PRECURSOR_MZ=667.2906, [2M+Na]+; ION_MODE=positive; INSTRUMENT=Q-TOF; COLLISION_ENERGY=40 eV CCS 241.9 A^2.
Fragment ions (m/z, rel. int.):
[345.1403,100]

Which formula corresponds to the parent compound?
C14H21F3N2O3
